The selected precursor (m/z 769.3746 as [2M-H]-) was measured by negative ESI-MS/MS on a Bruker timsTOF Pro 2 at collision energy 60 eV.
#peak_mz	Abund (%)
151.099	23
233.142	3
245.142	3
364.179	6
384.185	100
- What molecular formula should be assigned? C20H24FN5O2
- MS2 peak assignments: 384.185 C20H23FN5O2-, 151.099 C7H11N4-
- Record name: 1-[1-(4-fluorobenzoyl)piperidine-3-carbonyl]-4-(4H-1,2,4-triazol-3-yl)piperidine
- Structure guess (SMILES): O=C(c1ccc(F)cc1)N1CCCC(C(=O)N2CCC(c3nnc[nH]3)CC2)C1
